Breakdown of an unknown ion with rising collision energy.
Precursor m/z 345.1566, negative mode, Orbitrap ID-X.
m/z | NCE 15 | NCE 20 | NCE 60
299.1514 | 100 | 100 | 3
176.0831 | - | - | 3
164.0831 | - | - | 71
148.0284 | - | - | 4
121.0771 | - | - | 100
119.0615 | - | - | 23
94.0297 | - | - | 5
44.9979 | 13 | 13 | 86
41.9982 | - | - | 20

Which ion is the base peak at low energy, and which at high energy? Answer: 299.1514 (C16H19N4O2-) and 121.0771 (C7H9N2-), respectively.
- Which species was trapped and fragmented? [M+HCOO]-
- What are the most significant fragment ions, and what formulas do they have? 299.1514 C16H19N4O2-, 164.0831 C8H10N3O-, 121.0771 C7H9N2-, 119.0615 C7H7N2-, 41.9982 CNO-
- From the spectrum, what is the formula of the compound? C16H20N4O2
- Structure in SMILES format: CCOc1ncccc1CNC(=O)c1n[nH]c2c1CCCC2
- Compound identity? N-[(2-ETHOXYPYRIDIN-3-YL)METHYL]-4,5,6,7-TETRAHYDRO-1H-INDAZOLE-3-CARBOXAMIDE
